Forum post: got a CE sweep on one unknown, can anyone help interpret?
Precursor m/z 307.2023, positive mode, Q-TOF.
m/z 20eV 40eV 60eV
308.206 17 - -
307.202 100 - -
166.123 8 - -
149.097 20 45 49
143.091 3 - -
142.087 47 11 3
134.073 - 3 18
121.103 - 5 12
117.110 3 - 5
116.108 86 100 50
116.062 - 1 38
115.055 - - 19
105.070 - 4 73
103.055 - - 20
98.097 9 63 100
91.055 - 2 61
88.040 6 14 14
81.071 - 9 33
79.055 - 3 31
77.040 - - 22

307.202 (C17H27N2O3+) rules the low-energy spectrum, and 98.097 (C6H12N+) rules the high-energy one.
So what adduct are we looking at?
[M+H]+
Annotate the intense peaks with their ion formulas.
149.097 C10H13O+; 142.087 C7H12NO2+; 134.073 C9H10O+; 121.103 C9H13+; 116.108 C6H14NO+; 116.062 C9H8+; 115.055 C9H7+; 105.070 C8H9+
Composition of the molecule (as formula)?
C17H26N2O3
Structure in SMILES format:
Cc1cc(CCNC(=O)N2CCCC(CO)C2)cc(C)c1O
Common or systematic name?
N-[2-(4-hydroxy-3,5-dimethylphenyl)ethyl]-3-(hydroxymethyl)piperidine-1-carboxamide
